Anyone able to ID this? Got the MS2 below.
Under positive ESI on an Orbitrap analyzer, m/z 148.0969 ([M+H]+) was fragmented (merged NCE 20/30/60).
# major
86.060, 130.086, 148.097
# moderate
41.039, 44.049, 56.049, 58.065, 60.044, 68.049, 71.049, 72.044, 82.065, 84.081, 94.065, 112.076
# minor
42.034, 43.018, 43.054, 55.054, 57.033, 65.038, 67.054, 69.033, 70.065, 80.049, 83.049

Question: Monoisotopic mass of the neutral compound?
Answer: 147.0895
Question: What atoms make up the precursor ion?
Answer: C6H14NO3+
Question: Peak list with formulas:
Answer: 130.086 C6H12NO2+; 112.076 C6H10NO+; 86.060 C4H8NO+; 84.081 C5H10N+; 82.065 C5H8N+; 71.049 C4H7O+; 58.065 C3H8N+; 56.049 C3H6N+
Question: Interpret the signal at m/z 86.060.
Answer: C4H8NO+
Question: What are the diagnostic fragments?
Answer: 84.081 = tetrahydropyridinium (piperidine type)
Question: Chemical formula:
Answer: C6H13NO3
Question: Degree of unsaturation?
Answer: 1
Question: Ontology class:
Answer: Organoheterocyclic compounds > Piperidines
Question: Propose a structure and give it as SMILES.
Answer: C1(O)CCNC(CO)C1O
Question: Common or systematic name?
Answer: Fagomine
Question: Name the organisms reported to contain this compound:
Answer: Morus alba, Castanospermum australe, Xanthocercis zambesiaca and others
